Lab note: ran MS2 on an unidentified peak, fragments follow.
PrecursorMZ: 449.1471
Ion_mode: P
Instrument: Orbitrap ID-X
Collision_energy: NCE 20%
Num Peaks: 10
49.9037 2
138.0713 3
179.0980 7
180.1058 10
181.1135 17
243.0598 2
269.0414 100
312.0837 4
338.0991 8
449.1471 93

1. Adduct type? [M+H]+
2. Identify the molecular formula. C21H25FN4O2S2
3. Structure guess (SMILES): Cc1[nH]nc(-c2c(C)sc(C)c2S(=O)(=O)N2CCN(c3ccccc3F)CC2)c1C
4. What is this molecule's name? 1-{[4-(3,4-DIMETHYL-1H-PYRAZOL-5-YL)-2,5-DIMETHYLTHIOPHEN-3-YL]SULFONYL}-4-(2-FLUOROPHENYL)PIPERAZINE
